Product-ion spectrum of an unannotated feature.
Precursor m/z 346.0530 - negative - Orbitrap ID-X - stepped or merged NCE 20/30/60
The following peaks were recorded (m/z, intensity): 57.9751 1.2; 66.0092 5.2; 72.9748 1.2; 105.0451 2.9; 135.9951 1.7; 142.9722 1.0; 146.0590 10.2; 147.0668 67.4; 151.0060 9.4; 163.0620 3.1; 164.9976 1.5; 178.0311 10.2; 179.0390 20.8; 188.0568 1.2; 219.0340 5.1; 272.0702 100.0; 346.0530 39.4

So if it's [M-H]-, the molecule itself is 346.0530 + 1.0073 = 347.0603 Da.
Mass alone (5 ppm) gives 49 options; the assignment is C15H14ClN5OS, error -1.4 ppm, RDBE 11.
Can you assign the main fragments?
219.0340 C9H7N4OS-, loss of C6H6ClN
179.0390 C7H7N4S-, loss of C8H6ClNO
147.0668 C7H7N4-, loss of C8H6ClNOS
146.0590 C7H6N4-, loss of C8H7ClNOS
Assigned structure Cc1cc(C)n2nc(SCC(=O)Nc3ccc(Cl)cc3)nc2n1; molecular formula C15H14ClN5OS.
